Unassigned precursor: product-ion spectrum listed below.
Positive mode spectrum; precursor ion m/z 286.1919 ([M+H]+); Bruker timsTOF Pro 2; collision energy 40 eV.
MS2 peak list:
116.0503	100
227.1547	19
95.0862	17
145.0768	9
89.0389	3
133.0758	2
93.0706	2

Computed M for [M+H]+: 286.1919 - 1.0073 = 285.1846
Even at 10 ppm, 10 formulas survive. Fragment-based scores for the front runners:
C17H23N3O +1.8 ppm, 100%
C14H24FN3O2 -2.2 ppm, 25%
C15H28NO2P -4.0 ppm, 31%
C10H20FN9 +7.2 ppm, 28%
Preferred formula C17H23N3O -- +1.8 ppm, RDBE 8, strongest fragment support.
Observed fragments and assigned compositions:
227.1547 C15H19N2+, loss of C2H5NO
145.0768 C9H9N2+, loss of C8H15NO
116.0503 C8H6N+, loss of C9H18N2O
95.0862 C7H11+, loss of C10H13N3O
89.0389 C7H5+, loss of C10H19N3O
Substructure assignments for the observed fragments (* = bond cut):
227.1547 *C(NCc1ccc(C#N)cc1)C1CCCCC1
145.0768 *C(*)NCc1ccc(C#N)cc1
116.0503 *Cc1ccc(C#N)cc1
95.0862 *C(*)C1CCCCC1
These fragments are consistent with 3-{[(4-cyanophenyl)methyl]amino}-3-cyclohexylpropanamide, C17H23N3O (N#Cc1ccc(CNC(CC(N)=O)C2CCCCC2)cc1).
Some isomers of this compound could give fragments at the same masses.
